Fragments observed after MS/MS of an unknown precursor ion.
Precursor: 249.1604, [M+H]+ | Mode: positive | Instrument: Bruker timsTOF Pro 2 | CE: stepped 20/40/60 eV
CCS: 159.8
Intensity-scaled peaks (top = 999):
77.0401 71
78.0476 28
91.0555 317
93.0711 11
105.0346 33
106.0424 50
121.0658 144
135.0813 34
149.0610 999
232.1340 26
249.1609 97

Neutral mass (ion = [M+H]+): 249.1604 - 1.0073 = 248.1531 Da.
Filtering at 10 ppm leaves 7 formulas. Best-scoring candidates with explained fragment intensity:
C7H20N8S -0.2 ppm, 62%
C14H20N2O2 +2.6 ppm, 100%
C9H21ClN6 +6.0 ppm, 75%
C14H20N2O2 accounts for the largest share of fragment intensity and is selected (+2.6 ppm, RDBE 6).
Candidate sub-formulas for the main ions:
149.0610 C9H9O2+, loss of C5H12N2
121.0658 C8H9O+, loss of C6H12N2O
106.0424 C7H6O+, loss of C7H15N2O
91.0555 C7H7+, loss of C7H14N2O2
77.0401 C6H5+, loss of C8H16N2O2; phenyl
Rough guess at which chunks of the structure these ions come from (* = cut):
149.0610 *C(=O)c1ccc(C)c(OC)c1
121.0658 *c1ccc(C)c(OC)c1
91.0555 *c1ccc(C)c(*)c1
Spectrum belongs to 1-(3-methoxy-4-methylbenzoyl)piperidin-4-amine (C14H20N2O2); structure given as COc1cc(C(=O)N2CCC(N)CC2)ccc1C.
